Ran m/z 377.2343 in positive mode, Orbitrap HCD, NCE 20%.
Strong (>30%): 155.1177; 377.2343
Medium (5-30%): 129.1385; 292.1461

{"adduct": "[M+H]+", "neutral_mass": "376.2275", "formula": "C20H29FN4O2", "fragments": "292.1461 C15H19FN3O2+; 155.1177 C8H15N2O+; 129.1385 C7H17N2+", "groups": "amide; tertiary amine; urea; benzene ring; piperidine; aryl fluoride", "smiles": "O=C(NCCN1CCCCC1)NC1CCN(C(=O)c2ccccc2F)CC1"}
